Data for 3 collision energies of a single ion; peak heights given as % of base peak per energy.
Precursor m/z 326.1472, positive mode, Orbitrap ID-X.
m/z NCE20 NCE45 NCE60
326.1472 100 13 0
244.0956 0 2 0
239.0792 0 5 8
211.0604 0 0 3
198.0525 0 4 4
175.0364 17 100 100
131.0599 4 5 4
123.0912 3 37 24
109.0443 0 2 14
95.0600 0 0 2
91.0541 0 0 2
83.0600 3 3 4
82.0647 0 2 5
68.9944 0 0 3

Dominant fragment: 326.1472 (C16H19F3N3O+) at low energy, 175.0364 (C8H6F3O+) at high energy.
1. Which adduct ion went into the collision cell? [M+H]+
2. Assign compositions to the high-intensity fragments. 175.0364 C8H6F3O+; 123.0912 C7H11N2+
3. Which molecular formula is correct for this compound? C16H18F3N3O
4. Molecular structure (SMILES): Cc1nccn1CC1CN(Cc2ccc(OC(F)(F)F)cc2)C1
